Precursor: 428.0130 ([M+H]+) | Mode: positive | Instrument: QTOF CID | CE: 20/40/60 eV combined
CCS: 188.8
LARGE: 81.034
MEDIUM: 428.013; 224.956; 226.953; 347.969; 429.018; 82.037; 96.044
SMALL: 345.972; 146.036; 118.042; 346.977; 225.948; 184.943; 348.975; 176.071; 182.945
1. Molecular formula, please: C20H14BrNO5
2. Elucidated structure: O=C(c1cc(=O)c2cc(Br)ccc2o1)N(Cc1ccco1)Cc1ccco1
